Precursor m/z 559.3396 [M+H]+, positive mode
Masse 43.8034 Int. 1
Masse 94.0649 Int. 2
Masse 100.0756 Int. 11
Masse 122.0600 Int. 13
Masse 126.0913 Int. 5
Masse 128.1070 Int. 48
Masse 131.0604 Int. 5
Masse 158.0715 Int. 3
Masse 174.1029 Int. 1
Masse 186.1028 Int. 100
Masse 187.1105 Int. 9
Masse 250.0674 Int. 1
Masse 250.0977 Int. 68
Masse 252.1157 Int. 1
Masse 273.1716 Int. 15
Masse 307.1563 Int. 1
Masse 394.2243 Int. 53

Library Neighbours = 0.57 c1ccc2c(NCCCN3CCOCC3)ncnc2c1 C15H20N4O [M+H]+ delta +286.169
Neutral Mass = 558.3318
Formula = C32H42N6O3
Precursor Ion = C32H43N6O3+
Fragments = 394.2243 C22H28N5O2+, 273.1716 C15H21N4O+, 250.0977 C15H12N3O+, 128.1070 C7H14NO+, 126.0913 C7H12NO+, 122.0600 C7H8NO+, 100.0756 C5H10NO+
Smiles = Cc1ccc(CCCO)c(NCc2ccc3nc(NCCCN4CCOCC4)n(Cc4nc(C)ccc4O)c3c2)c1
Instrument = Orbitrap ID-X
Collision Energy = stepped or merged NCE 20/30/60
